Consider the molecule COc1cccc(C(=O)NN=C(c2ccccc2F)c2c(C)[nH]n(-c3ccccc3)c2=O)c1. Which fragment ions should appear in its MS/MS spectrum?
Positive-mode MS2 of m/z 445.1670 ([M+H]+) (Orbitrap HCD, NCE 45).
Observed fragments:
95.0488 32
123.0236 263
125.0594 95
135.0436 999
149.0707 28
175.0863 26
294.1039 124
